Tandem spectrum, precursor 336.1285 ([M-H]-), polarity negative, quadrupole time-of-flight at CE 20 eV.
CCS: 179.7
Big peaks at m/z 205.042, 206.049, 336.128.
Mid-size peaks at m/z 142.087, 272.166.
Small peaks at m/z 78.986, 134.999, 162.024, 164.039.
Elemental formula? C17H23NO4S
Enter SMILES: O=C(CS(=O)(=O)C1CCCc2ccccc21)NCC1CCCO1
Proposed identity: N-[(oxolan-2-yl)methyl]-2-(1,2,3,4-tetrahydronaphthalene-1-sulfonyl)acetamide
